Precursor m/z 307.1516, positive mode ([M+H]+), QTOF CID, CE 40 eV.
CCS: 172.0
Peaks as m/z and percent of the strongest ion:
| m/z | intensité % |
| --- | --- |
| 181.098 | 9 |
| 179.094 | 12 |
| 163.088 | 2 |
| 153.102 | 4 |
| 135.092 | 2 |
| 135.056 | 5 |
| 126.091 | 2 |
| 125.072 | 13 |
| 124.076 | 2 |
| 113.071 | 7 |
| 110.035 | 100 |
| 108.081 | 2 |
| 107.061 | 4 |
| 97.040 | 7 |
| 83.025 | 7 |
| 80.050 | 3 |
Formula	C13H18N6O3
Smiles	CCn1cc(OC2COCC2NC(=O)c2cnn(C)n2)cn1
